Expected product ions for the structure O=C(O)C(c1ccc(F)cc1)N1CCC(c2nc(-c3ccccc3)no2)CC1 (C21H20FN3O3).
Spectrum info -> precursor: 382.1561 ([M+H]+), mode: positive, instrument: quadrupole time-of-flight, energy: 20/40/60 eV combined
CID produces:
large (> 30 %): [97.0457 [C6H6F+],125.0408 [C7H6FO+],382.1580 [C21H21FN3O3+]]
medium (5–30 %): [77.0395,112.0767 [C6H10NO+],153.0356 [C8H6FO2+],230.1299,264.1040,336.1519 [C20H19FN3O+]]
small (≤ 5 %): [84.0820 [C5H10N+],236.1087 [C13H15FNO2+],362.1517 [C21H20N3O3+]]
CCS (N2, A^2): 185.1
